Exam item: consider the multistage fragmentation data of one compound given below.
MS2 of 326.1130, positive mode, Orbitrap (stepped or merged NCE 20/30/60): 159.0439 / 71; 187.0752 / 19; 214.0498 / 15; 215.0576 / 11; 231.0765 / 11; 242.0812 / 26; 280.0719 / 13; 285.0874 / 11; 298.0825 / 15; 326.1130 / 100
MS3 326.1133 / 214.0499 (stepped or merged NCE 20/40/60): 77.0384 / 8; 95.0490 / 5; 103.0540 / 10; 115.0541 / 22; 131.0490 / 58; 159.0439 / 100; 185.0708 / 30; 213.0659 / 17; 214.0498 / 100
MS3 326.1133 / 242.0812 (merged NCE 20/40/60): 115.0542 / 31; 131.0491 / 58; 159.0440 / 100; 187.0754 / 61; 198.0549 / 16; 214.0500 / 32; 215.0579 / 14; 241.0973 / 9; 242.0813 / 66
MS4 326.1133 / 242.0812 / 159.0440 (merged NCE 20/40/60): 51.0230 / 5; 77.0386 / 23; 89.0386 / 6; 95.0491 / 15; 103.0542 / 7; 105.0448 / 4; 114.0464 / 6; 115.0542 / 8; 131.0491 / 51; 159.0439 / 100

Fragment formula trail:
C17H16N3O4+, minus C5H8N2O gives C12H8NO3+
C17H16N3O4+, minus C3H4N2O gives C14H12NO3+, minus C4H5NO gives C10H7O2+
{"adduct": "[M+H]+", "formula": "C17H15N3O4", "smiles": "N(N=Cc1ccc(-c2ccc(C(=O)OCC)cc2)o1)C(=O)CC#N"}
